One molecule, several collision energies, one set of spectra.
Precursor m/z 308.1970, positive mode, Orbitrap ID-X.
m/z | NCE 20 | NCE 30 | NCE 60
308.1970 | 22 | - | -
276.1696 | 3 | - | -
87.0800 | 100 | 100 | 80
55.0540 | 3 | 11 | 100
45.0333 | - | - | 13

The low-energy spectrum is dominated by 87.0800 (C5H11O+), the high-energy spectrum by 55.0540 (C4H7+).
What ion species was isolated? [M+H]+
Provide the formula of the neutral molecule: C16H25N3O3
Compound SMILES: COCC(C)(C)C(=O)N1CCCC(c2noc(C3CC3)n2)C1
